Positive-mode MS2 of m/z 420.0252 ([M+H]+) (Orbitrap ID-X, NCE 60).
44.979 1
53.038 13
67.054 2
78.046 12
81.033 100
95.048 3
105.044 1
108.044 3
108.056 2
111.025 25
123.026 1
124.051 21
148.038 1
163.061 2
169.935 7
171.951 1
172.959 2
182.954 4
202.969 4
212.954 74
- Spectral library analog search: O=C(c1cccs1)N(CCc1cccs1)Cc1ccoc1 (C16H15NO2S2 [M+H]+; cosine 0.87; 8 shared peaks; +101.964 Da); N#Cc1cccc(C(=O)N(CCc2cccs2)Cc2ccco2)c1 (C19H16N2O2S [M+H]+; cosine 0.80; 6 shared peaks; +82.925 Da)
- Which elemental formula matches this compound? C19H18BrNO3S
- Main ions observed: 212.954 C8H6BrO2+, 111.025 C6H7S+, 81.033 C5H5O+
- Suggested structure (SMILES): COc1ccc(Br)c(C(=O)N(CCc2cccs2)Cc2ccoc2)c1
